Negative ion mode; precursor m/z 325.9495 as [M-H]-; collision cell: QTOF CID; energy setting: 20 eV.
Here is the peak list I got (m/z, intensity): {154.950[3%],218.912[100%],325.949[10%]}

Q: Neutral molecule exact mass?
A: 326.9565
Q: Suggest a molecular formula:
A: C12H10BrNO3S
Q: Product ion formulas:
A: 218.912 C6H4BrO2S-; 154.950 C6H4Br-
Q: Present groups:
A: phenol, aniline nitrogen, sulfonamide, benzene ring, aryl bromide
Q: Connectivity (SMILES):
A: O=S(=O)(Nc1ccccc1O)c1ccc(Br)cc1
Q: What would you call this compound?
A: 4-bromo-N-(2-hydroxyphenyl)benzene-1-sulfonamide
